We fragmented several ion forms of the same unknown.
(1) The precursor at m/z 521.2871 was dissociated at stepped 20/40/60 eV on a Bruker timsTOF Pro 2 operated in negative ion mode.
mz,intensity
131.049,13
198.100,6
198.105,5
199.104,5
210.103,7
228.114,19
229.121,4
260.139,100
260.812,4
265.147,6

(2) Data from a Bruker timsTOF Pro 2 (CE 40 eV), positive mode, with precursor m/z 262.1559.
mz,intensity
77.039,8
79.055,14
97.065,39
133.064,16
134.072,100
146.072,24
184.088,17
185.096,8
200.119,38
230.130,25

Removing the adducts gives 261.1472 from 521.2871 as [2M-H]-, 261.1486 from 262.1559 as [M+H]+.
Elemental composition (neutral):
C14H19N3O2
Write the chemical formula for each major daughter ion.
from the [2M-H]- precursor, 260.139 C14H18N3O2-; 228.114 C13H14N3O-; 210.103 C13H12N3-; 198.105 C12H12N3-
Candidate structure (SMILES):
COC1(CNc2nc3ccccc3[nH]2)CCOCC1
